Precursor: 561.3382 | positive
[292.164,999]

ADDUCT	[2M+Na]+
NEUTRAL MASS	269.1739
FORMULA	C13H23N3O3
INSTRUMENT	Bruker timsTOF Pro 2
COLLISION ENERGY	20 eV
CCS	237.4
